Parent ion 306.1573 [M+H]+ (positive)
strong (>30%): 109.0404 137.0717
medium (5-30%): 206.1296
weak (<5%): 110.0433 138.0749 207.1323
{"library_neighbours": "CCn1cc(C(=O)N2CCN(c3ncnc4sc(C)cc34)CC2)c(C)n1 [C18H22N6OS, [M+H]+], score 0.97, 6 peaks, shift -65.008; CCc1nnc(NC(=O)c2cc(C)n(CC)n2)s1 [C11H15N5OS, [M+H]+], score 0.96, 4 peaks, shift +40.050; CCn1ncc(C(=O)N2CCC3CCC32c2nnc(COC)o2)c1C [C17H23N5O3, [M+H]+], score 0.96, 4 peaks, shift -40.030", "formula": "C14H19N5O3", "rdbe": "8", "smiles": "CCn1cc(C(=O)NC2COCC2Oc2cn[nH]c2)c(C)n1", "instrument": "Bruker timsTOF Pro 2", "collision_energy": "40 eV"}
